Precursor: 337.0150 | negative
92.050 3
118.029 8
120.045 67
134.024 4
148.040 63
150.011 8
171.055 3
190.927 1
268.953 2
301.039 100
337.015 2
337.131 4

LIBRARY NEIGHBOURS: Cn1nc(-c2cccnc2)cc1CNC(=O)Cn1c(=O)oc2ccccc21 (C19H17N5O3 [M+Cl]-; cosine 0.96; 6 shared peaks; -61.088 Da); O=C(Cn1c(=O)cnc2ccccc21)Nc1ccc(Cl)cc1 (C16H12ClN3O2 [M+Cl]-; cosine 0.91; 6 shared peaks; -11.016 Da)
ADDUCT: [M+Cl]-
FORMULA: C15H11ClN2O3
FRAGMENTS: 301.039 C15H10ClN2O3-, 148.040 C8H6NO2-, 134.024 C7H4NO2-, 92.050 C6H6N-
NEUTRAL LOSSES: ClH (hydrogen chloride) to 301.039
CLASS: Organoheterocyclic compounds > Benzoxazoles
SMILES: O=C(Cn1c(=O)oc2ccccc21)Nc1ccc(Cl)cc1
INSTRUMENT: Orbitrap ID-X
COLLISION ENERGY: stepped or merged NCE 15/20/60
